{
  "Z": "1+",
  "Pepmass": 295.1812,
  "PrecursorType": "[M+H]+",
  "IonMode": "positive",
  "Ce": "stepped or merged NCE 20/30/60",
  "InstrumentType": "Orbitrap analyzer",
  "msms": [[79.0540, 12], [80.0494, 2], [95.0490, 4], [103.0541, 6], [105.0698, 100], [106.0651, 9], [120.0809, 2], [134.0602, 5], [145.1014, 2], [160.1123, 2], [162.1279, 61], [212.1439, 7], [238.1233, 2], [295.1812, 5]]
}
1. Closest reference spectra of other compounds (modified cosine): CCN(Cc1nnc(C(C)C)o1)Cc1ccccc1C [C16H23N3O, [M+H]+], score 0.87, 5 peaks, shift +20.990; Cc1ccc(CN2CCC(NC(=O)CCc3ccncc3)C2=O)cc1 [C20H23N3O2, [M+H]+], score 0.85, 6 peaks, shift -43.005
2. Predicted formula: C19H22N2O
3. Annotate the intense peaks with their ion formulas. 162.1279 C11H16N+, 134.0602 C8H8NO+, 106.0651 C7H8N+, 105.0698 C8H9+, 103.0541 C8H7+, 79.0540 C6H7+
4. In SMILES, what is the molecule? c1cc(C2CC2)c(C(=O)N(Cc2ccccc2C)C2CC2)[nH]1
5. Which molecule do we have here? N,3-dicyclopropyl-N-[(2-methylphenyl)methyl]-1H-pyrrole-2-carboxamide
